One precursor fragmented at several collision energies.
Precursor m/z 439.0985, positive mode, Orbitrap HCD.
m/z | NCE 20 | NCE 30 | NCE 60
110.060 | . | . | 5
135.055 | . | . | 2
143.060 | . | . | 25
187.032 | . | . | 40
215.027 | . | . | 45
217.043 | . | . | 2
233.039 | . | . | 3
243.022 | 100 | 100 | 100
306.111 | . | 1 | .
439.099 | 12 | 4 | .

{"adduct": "[M+H]+", "fragments": "243.022 C12H7N2O2S+, 215.027 C11H7N2OS+, 187.032 C10H7N2S+, 143.060 C9H7N2+", "formula": "C22H19ClN4O2S", "smiles": "Cc1ccc2nc3sc(C(=O)N4CCN(c5cccc(Cl)c5)CC4)cc3c(=O)n2c1"}
